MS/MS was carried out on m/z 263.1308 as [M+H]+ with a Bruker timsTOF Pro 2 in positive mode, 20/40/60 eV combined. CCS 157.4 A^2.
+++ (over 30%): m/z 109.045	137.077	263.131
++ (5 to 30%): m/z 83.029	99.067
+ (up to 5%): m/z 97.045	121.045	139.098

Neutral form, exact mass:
262.1230
List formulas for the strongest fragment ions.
137.077 C9H10F+, 109.045 C7H6F+, 99.067 C3H7N4+
m/z 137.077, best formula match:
C9H10F+
Proposed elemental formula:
C13H15FN4O
What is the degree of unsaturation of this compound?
8
What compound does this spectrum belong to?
2-(4-fluorophenyl)-2-methyl-N-(4-methyl-4H-1,2,4-triazol-3-yl)propanamide
Enter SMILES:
Cn1cnnc1NC(=O)C(C)(C)c1ccc(F)cc1
